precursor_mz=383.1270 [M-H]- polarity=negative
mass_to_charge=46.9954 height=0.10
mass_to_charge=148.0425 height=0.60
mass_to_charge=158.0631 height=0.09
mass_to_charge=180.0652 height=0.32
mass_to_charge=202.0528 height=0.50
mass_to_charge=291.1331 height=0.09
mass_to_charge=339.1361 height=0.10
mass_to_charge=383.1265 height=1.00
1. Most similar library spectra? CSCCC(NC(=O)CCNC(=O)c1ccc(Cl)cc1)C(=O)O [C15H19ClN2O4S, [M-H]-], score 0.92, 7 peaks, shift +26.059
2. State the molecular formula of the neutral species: C17H24N2O6S
3. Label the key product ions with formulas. 339.1361 C16H23N2O4S-, 291.1331 C15H19N2O4-, 202.0528 C8H12NO3S-, 180.0652 C9H10NO3-, 158.0631 C7H12NOS-, 148.0425 C5H10NO2S-, 46.9954 CH3S-
4. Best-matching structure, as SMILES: COc1ccc(C(=O)NCCC(=O)NC(CCSC)C(=O)O)cc1OC
5. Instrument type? Orbitrap ID-X
6. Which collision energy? NCE 20
